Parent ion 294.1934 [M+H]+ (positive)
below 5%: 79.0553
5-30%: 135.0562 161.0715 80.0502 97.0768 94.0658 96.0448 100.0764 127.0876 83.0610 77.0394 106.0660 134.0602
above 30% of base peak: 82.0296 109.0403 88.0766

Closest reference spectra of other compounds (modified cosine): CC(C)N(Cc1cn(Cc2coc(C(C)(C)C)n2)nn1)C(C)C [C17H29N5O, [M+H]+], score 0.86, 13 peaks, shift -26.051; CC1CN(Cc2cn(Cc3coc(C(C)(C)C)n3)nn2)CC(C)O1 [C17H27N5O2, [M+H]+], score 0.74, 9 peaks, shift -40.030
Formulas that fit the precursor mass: C11H24FN5O3 (-0.7 ppm), C12H28N3O3P (-2.4 ppm), C14H23N5O2 (+3.2 ppm), C14H31NOS2 (+4.8 ppm); 9 CHNOPSFCl formulas within 10 ppm
Give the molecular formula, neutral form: C14H23N5O2
Peak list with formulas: 106.0660 C7H8N+; 94.0658 C6H8N+; 88.0766 C4H10NO+; 82.0296 C4H4NO+; 80.0502 C5H6N+
Structure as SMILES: C(c1cn(Cc2coc(C(C)(C)C)n2)nn1)N(C)CCO
Name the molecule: 2-[({1-[(2-tert-butyl-1,3-oxazol-4-yl)methyl]-1H-1,2,3-triazol-4-yl}methyl)(methyl)amino]ethan-1-ol
Which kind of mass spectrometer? Bruker timsTOF Pro 2
Energy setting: 60 eV
Collision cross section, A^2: 179.8
